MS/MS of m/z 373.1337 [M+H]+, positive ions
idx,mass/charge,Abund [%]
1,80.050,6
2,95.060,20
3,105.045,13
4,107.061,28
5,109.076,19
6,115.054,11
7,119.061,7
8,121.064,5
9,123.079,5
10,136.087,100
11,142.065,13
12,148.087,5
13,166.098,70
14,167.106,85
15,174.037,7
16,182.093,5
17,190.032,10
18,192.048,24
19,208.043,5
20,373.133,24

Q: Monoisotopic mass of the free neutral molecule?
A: 372.1256
Q: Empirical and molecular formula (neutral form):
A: C18H20N4O3S
Q: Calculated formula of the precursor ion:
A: C18H21N4O3S+
Q: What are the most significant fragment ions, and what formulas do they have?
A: 166.098 C8H12N3O+; 136.087 C7H10N3+; 107.061 C6H7N2+
Q: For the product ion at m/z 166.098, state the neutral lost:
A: C10H9NO2S
Q: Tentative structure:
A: Cc1cnc2c(S(=O)(=O)N3CCOC(c4cnn(C)c4)C3)cccc2c1
Q: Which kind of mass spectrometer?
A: Bruker timsTOF Pro 2
Q: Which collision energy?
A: stepped 20/40/60 eV
Q: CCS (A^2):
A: 183.8
